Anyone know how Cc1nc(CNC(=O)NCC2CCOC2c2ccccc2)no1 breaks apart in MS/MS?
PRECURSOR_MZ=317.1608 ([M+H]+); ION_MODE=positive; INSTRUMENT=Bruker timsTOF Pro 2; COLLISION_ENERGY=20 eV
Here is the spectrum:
TALL: 114.067 [C4H8N3O+] / 169.073 [C6H9N4O2+]
MEDIUM: 140.046 [C5H6N3O2+] / 143.086 [C11H11+] / 157.073 [C5H9N4O2+] / 161.097 [C11H13O+] / 317.161 [C16H21N4O3+]
SHORT: 128.063 [C10H8+] / 233.127 [C13H17N2O2+]
CCS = 176.6
